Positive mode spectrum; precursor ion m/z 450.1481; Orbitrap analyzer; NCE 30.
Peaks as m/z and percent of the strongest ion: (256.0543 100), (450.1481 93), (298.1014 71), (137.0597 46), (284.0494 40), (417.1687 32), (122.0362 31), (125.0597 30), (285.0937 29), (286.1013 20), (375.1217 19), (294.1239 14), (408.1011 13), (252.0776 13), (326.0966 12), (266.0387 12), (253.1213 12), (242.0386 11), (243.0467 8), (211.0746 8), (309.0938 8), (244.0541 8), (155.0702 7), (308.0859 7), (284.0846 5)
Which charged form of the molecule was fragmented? [M+H]+. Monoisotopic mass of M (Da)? 449.1409. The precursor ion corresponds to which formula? C24H24N3O4S+. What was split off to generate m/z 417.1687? HS. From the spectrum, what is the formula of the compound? C24H23N3O4S. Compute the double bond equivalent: 15. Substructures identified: amide, lactam, methoxy, benzene ring, pyridine. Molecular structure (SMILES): COc1ccccc1OCC(=O)Nc1ccc2c(c1)Sc1ncccc1C(=O)N2C(C)C. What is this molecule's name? N-(6-isopropyl-5-oxo-5,6-dihydropyrido[2,3-b][1,5]benzothiazepin-9-yl)-2-(2-methoxyphenoxy)acetamide.
